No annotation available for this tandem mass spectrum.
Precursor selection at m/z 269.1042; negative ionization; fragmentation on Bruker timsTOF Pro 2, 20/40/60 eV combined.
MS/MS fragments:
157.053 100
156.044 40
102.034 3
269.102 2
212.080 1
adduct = [M-H]-
formula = C14H14N4O2
name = 3-[5-(oxan-4-yl)-1,2,4-oxadiazol-3-yl]-1H-indazole
smiles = c1ccc2c(-c3noc(C4CCOCC4)n3)n[nH]c2c1
